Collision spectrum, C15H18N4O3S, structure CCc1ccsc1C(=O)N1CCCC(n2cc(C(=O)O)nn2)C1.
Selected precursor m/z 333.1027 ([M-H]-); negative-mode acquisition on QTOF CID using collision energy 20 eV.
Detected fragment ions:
289.113 999
111.028 109
123.057 108
261.107 100
178.032 96
235.091 80
149.069 55
243.099 40
